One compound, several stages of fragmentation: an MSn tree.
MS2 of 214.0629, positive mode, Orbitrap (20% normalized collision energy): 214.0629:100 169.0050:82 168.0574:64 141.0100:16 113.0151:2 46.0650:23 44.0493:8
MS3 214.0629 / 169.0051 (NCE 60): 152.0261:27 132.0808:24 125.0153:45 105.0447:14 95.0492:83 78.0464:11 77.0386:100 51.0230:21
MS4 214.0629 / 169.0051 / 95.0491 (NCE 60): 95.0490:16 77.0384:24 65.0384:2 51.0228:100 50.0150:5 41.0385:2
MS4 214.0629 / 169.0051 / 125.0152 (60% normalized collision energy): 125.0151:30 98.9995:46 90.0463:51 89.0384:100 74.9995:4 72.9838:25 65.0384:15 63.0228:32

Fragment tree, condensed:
C10H13ClNO2+, minus C2H7N gives C8H6ClO2+, minus CO2 gives C7H6Cl+
{"adduct": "[M+H]+", "formula": "C10H12ClNO2", "smiles": "CN(C)C(C(=O)O)c1ccccc1Cl"}
